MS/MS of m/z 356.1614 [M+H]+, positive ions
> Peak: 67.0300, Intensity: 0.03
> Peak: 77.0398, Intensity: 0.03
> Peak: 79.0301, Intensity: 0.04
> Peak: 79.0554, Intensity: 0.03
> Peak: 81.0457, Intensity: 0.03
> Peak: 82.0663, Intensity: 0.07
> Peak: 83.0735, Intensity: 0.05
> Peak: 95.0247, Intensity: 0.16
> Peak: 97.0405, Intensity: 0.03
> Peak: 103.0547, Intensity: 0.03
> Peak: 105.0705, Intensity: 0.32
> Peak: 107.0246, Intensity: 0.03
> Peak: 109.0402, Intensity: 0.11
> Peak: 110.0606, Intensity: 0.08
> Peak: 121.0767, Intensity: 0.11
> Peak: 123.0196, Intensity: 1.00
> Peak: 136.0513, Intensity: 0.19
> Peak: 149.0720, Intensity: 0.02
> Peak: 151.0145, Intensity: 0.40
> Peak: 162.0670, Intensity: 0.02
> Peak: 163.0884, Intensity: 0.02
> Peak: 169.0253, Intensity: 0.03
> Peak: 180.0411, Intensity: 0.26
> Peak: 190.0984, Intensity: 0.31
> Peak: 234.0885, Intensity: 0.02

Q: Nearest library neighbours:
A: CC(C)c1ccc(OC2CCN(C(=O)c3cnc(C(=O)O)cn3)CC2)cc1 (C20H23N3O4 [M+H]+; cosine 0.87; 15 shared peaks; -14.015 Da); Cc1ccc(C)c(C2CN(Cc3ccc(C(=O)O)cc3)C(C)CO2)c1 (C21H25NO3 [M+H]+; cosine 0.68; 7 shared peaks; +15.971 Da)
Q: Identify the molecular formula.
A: C19H21N3O4
Q: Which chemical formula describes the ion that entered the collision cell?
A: C19H22N3O4+
Q: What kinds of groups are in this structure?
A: carboxylic acid; amide; benzene ring; piperidine
Q: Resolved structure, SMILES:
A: O=C(O)c1cnc(C(=O)N2CCC(OCCc3ccccc3)CC2)cn1
Q: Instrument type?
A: Bruker timsTOF Pro 2
Q: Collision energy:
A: 40 eV
Q: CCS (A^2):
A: 181.7
